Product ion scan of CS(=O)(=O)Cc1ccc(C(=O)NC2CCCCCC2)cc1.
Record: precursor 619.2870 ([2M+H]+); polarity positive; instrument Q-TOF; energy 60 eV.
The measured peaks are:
92.063/0.04,106.066/0.07,118.042/0.06,134.061/1.00,214.054/0.94,310.147/0.61
CCS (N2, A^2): 243.8
